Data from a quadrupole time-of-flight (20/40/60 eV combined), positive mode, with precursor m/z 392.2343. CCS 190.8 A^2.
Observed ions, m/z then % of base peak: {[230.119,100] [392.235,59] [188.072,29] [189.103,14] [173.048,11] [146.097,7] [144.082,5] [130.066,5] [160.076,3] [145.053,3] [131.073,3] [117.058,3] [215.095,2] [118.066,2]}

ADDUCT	[M+H]+
FORMULA	C24H29N3O2
SMILES	CCCn1c(C)c(C(=O)N2CCC(c3ccncc3)CC2)c2cc(OC)ccc21
